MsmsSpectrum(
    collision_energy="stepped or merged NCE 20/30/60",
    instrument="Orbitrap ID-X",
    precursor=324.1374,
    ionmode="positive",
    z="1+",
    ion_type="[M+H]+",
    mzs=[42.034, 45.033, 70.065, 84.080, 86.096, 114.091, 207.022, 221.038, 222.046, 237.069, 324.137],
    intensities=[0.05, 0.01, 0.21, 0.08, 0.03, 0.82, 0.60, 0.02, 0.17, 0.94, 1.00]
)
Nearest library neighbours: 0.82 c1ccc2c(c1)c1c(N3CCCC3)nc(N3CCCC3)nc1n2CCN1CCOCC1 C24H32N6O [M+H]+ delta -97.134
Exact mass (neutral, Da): 323.1304
So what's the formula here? C15H21N3O3S
What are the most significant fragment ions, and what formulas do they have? 237.069 C11H13N2O2S+; 222.046 C10H10N2O2S+; 207.022 C9H7N2O2S+; 114.091 C6H12NO+; 70.065 C4H8N+
Notes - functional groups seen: methoxy, tertiary amine, benzene ring, morpholine, thiazole
Any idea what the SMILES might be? COc1ccc(OC)c2sc(NCCN3CCOCC3)nc12
